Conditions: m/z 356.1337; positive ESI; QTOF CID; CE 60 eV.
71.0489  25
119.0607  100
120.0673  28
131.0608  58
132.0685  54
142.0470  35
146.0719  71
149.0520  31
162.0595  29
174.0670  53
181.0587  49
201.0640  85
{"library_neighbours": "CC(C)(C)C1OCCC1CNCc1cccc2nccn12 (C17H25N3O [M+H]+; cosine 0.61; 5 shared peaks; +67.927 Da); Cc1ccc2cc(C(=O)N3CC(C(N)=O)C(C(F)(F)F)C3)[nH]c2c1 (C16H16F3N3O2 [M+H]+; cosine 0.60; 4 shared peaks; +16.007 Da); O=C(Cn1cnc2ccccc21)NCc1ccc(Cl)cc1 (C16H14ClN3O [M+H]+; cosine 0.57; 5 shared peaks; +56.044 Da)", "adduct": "[M+H]+", "formula": "C15H16F3N5O2", "name": "1-(oxolan-3-yl)-N-{2-[(2,2,2-trifluoroethyl)amino]phenyl}-1H-1,2,3-triazole-4-carboxamide", "smiles": "O=C(Nc1ccccc1NCC(F)(F)F)c1cn(C2CCOC2)nn1"}
